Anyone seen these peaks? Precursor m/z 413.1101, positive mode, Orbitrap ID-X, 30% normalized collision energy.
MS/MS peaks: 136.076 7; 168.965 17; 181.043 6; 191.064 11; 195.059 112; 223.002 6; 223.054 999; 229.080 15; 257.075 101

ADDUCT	[M+H]+
NEUTRAL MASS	412.1028
PRECURSOR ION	C20H21N4O2S2+
FRAGMENTS	257.075 C14H13N2OS+, 223.054 C10H11N2O2S+, 195.059 C9H11N2OS+
FORMULA	C20H20N4O2S2
RDBE	13
GROUPS	amide; thioether; benzene ring; thiazole; pyrimidine
SMILES	Cc1nc(-c2ccccc2NC(=O)CC2CSc3nc(C)c(C)c(=O)n32)cs1
